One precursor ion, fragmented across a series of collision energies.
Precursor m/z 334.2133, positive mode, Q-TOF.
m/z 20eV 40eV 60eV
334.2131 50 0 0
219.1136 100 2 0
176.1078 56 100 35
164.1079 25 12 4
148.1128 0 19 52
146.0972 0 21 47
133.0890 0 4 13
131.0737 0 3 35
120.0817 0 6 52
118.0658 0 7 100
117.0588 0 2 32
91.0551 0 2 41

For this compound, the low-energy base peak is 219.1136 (C12H15N2O2+) and the high-energy base peak is 118.0658 (C8H8N+).
adduct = [M+H]+
fragments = 219.1136 C12H15N2O2+, 176.1078 C11H14NO+, 164.1079 C10H14NO+, 148.1128 C10H14N+, 146.0972 C10H12N+, 133.0890 C9H11N+, 131.0737 C9H9N+, 120.0817 C8H10N+
formula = C18H27N3O3
smiles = CCOC1CC(NC(=O)NCc2ccccc2N2CCOCC2)C1
